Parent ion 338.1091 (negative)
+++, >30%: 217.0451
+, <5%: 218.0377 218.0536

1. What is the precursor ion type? [M-H]-
2. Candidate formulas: C17H17N5OS (+2.9 ppm), C7H21ClF2N7O2P (+3.8 ppm), C11H19F2N5O3S (-3.8 ppm); 65 CHNOPSFCl formulas within 10 ppm
3. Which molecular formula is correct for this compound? C17H17N5OS
4. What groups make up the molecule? thioether; benzene ring; pyrimidine
5. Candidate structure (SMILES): Cc1c(-c2ccccc2)[nH]c(SCc2nc(C3CC3)n[nH]2)nc1=O
6. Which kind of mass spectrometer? Bruker timsTOF Pro 2
7. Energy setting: 40 eV
8. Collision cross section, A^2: 188.5
